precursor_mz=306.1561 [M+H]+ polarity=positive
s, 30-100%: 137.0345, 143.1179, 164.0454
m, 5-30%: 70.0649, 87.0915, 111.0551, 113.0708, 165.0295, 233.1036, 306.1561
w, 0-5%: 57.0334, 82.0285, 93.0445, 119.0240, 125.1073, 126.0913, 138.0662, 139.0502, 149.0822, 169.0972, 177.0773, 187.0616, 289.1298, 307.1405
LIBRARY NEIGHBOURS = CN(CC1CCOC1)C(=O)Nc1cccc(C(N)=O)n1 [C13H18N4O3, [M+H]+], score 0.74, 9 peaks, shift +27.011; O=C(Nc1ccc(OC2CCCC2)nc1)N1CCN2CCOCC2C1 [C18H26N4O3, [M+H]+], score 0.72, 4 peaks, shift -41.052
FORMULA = C14H19N5O3
FRAGMENTS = 164.0454 C7H6N3O2+, 143.1179 C7H15N2O+, 137.0345 C6H5N2O2+
RDBE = 8
SMILES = CCC(=O)N1CCC(NC(=O)Nc2ccc(C(N)=O)nc2)C1
INSTRUMENT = Orbitrap ID-X
COLLISION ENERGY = NCE 15/20/60 merged
